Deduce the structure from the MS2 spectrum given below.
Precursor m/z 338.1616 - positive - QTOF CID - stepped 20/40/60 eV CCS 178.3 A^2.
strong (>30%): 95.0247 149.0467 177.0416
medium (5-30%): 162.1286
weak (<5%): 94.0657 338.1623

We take [M+H]+, so the intact neutral weighs 338.1616 - 1.0073 = 337.1543 Da.
38 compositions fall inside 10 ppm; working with C18H19N5O2 (+1.3 ppm; RDBE 12).
Sub-formulas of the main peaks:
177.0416 C7H5N4O2+, loss of C11H15N
162.1286 C11H16N+, loss of C7H4N4O2
149.0467 C6H5N4O+, loss of C12H15NO
Possible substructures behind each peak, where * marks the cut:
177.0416 *C(=O)Cn1ncn2nccc2c1=O
162.1286 *N(c1ccccc1)C1CCCC1
149.0467 *Cn1ncn2nccc2c1=O
The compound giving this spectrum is N-cyclopentyl-2-{4-oxo-4H,5H-pyrazolo[1,5-d][1,2,4]triazin-5-yl}-N-phenylacetamide, C18H19N5O2, SMILES O=C(Cn1ncn2nccc2c1=O)N(c1ccccc1)C1CCCC1.
